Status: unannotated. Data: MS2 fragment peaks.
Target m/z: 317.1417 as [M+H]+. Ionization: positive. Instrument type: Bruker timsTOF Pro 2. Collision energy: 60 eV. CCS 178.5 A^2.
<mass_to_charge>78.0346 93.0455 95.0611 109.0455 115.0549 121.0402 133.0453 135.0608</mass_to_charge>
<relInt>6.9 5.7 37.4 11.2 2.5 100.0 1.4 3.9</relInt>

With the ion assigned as [M+H]+, the free molecule has mass 317.1417 - 1.0073 = 316.1344.
Taking C16H17FN4O2 from the 47 candidates at 10 ppm (+2.8 ppm error, RDBE 10).
Subformula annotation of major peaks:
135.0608 C9H8F+, loss of C7H10N4O2
109.0455 C7H6F+, loss of C9H12N4O2; fluorobenzyl
Substructures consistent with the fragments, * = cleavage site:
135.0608 *CC(*)Cc1ccc(F)cc1
109.0455 *Cc1ccc(F)cc1
The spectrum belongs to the C16H17FN4O2 compound c1(F)ccc(CC(CNC(=O)Nc2ccncc2)C(N)=O)cc1.
